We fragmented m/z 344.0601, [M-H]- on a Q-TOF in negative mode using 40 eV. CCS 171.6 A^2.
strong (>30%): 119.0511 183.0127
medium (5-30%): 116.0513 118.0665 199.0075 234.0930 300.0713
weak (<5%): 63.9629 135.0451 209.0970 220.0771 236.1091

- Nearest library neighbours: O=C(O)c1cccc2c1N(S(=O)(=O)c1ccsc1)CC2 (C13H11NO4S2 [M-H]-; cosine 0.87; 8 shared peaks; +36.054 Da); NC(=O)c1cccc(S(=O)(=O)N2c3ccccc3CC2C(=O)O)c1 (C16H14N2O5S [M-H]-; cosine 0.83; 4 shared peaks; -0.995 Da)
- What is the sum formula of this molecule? C17H15NO5S
- Which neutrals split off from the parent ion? CO2 (carbon dioxide) to 300.0713
- Which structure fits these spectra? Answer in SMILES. O=C(O)c1cccc2c1N(S(=O)(=O)c1ccc3c(c1)CCO3)CC2
